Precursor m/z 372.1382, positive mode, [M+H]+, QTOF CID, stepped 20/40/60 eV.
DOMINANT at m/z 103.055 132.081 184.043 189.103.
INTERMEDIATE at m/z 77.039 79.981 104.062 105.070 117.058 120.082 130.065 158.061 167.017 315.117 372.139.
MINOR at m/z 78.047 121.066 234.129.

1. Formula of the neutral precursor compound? C19H21N3O3S
2. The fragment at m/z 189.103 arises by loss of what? C8H9NO2S
3. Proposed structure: Cc1ccc2cc(C(=O)N(C)C(C)c3cccc(S(N)(=O)=O)c3)[nH]c2c1
